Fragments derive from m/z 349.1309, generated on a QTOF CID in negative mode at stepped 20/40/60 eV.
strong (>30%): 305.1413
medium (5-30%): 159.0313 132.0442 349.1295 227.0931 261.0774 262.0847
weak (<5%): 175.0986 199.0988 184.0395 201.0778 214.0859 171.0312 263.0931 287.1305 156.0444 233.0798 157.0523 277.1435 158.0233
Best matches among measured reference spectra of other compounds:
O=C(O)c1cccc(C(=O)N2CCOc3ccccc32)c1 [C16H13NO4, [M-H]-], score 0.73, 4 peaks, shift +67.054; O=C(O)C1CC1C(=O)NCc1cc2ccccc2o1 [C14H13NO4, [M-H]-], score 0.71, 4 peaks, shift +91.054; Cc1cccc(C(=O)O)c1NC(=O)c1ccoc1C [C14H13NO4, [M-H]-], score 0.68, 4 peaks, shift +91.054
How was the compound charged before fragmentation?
[M-H]-
Which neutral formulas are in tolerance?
C19H18N4O3 (+0.8 ppm), C14H27ClN4S2 (+4.6 ppm), C19H18F4N2 (-7.0 ppm), C10H25F2N4O3PS (+8.2 ppm), C17H25F3S2 (+9.1 ppm); 76 CHNOPSFCl formulas within 10 ppm
Molecular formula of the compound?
C19H18N4O3
Fragmentation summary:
305.1413 C18H17N4O-, 261.0774 C15H9N4O-, 227.0931 C12H11N4O-, 159.0313 C7H3N4O-, 132.0442 C8H6NO-
Write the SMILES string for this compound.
CC(C)n1ncc2cc(NC(=O)C3Cc4ccccc4C(=O)O3)cnc21
